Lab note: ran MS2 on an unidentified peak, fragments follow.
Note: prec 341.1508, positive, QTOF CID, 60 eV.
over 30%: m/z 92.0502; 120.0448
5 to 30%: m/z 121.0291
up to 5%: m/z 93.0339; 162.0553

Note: [M+H]+ assumed; M = 341.1508 - 1.0073 = 340.1435 Da.
Filtering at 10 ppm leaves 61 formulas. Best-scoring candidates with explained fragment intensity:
C16H21FN2O5 +0.2 ppm, 100%
C12H20N8O2S +1.6 ppm, 100%
C19H20N2O4 +3.6 ppm, 100%
C17H17FN6O -3.7 ppm, 100%
Fragment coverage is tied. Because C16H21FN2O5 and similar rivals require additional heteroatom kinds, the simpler C19H20N2O4 is chosen (+3.6 ppm; RDBE 11).
Given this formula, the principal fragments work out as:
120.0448 C7H6NO+, loss of C12H15NO3
92.0502 C6H6N+, loss of C13H15NO4
Compound: methyl (2S)-2-[(4-acetamidophenyl)formamido]-3-phenylpropanoate. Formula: C19H20N2O4. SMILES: COC(=O)C(Cc1ccccc1)NC(=O)c1ccc(NC(C)=O)cc1.
